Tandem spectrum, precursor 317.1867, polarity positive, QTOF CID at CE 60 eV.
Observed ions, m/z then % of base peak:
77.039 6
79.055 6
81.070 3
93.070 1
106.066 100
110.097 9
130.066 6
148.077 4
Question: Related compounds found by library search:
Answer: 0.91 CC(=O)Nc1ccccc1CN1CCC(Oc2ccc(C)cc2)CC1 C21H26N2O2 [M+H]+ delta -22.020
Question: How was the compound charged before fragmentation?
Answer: [M+H]+
Question: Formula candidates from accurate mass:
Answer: C10H26ClFN6O2 (+1.4 ppm), C18H24N2O3 (+2.3 ppm), C14H28F3O2P (+4.8 ppm), C18H24F4 (-6.3 ppm), C15H25F5O (-9.9 ppm); 24 CHNOPSFCl formulas within 10 ppm
Question: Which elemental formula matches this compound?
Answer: C18H24N2O3
Question: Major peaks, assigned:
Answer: 148.077 C9H10NO+, 130.066 C9H8N+, 110.097 C7H12N+, 106.066 C7H8N+, 79.055 C6H7+, 77.039 C6H5+
Question: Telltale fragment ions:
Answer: 77.039 = phenyl
Question: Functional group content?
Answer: ester; amide; methoxy; tertiary amine; benzene ring; pyrrolidine
Question: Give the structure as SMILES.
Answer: C(C)(=O)Nc1ccccc1CN1CC2CCCC2(C(=O)OC)C1
